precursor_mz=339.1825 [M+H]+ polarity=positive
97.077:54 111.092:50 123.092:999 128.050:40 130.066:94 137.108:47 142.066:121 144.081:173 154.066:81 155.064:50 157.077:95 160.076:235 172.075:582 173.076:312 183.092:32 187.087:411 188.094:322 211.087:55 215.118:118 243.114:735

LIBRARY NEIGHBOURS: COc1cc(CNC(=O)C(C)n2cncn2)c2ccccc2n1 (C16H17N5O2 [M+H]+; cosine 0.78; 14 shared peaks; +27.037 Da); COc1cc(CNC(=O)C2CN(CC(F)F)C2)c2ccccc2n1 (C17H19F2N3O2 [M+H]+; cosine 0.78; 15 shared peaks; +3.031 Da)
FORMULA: C19H22N4O2
SMILES: COc1cc(CNC(=O)C(C)n2nc(C)cc2C)c2ccccc2n1
NAME: 2-(3,5-dimethyl-1H-pyrazol-1-yl)-N-[(2-methoxyquinolin-4-yl)methyl]propanamide
INSTRUMENT: Bruker timsTOF Pro 2
COLLISION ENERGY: 40 eV
CCS: 180.9
